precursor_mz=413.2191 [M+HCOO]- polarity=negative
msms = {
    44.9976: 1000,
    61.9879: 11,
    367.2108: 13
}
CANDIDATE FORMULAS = C21H28N4O2 (-0.9 ppm), C12H30FN8O2P (-1.2 ppm), C15H34Cl2N6 (-3.5 ppm); 19 CHNOPSFCl formulas within 5 ppm
FORMULA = C21H28N4O2
RDBE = 10
NAME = 2-(DIETHYLAMINO)-N-[(3-METHOXYPHENYL)METHYL]-5,6,7,8-TETRAHYDROQUINAZOLINE-6-CARBOXAMIDE
SMILES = CCN(CC)c1ncc2c(n1)CCC(C(=O)NCc1cccc(OC)c1)C2
INSTRUMENT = Orbitrap ID-X
COLLISION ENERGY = NCE 15
